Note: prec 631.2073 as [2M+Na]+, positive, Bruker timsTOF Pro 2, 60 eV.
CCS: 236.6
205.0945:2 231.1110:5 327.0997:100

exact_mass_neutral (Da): 304.1093. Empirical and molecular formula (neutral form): C12H20N2O5S. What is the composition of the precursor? C24H40N4NaO10S2+. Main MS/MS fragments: 231.1110 C11H16N2NaO2+. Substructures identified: amide; lactam; sulfone; methoxy. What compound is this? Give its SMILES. COC1CS(=O)(=O)CC1NC(=O)C1(C)CCN(C)C1=O.
